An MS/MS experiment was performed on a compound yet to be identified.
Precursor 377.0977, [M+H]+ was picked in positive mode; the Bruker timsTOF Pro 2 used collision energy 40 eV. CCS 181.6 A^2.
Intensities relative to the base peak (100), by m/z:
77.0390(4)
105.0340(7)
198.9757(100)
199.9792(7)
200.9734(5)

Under [M+H]+, neutral M equals 377.0977 - 1.0073 = 376.0904 Da.
Elemental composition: C17H21BrN4O, +1.5 ppm, RDBE 9.
Annotated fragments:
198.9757 C8H8BrO+, loss of C9H14N4
105.0340 C7H5O+, loss of C10H17BrN4
77.0390 C6H5+, loss of C11H17BrN4O; phenyl
Fragment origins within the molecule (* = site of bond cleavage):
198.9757 *Cc1ccc(OC)c(Br)c1
105.0340 *c1ccc(OC)c(*)c1
Matched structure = N-[(3-bromo-4-methoxyphenyl)methyl]-1-(pyrimidin-2-yl)piperidin-4-amine, C17H21BrN4O, COc1ccc(CNC2CCN(c3ncccn3)CC2)cc1Br
